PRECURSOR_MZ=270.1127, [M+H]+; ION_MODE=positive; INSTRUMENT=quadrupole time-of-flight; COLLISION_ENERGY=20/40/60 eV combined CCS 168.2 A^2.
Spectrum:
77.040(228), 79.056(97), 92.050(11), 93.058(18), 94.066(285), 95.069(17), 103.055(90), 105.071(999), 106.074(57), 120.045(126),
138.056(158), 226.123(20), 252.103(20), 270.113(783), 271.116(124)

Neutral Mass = 269.1052
Precursor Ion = C16H16NO3+
Fragments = 138.056 C7H8NO2+, 120.045 C7H6NO+, 105.071 C8H9+, 103.055 C8H7+, 94.066 C6H8N+, 79.056 C6H7+, 77.040 C6H5+
Diagnostic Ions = 77.040 = phenyl
Formula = C16H15NO3
Rdbe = 10
Groups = carboxylic acid, amide, benzene ring
Smiles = c1(C)ccc(CC(=O)Nc2ccc(C(=O)O)cc2)cc1
